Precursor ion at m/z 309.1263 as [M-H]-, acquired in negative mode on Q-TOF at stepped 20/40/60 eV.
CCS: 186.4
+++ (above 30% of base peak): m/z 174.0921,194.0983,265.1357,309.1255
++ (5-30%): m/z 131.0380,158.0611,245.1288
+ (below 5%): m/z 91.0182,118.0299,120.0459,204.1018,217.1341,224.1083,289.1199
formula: C15H19FN2O4
smiles: CC(C)CC(=O)Nc1ccc(C(=O)NC(C)C(=O)O)cc1F
